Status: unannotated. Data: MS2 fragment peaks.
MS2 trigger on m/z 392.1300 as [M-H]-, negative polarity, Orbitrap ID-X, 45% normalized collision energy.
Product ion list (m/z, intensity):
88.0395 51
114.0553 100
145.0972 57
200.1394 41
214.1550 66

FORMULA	C14H23N3O10
SMILES	N(CCN(CC(=O)O)CC(=O)O)(CCN(CC(=O)O)CC(=O)O)CC(=O)O
NAME	Pentetic acid
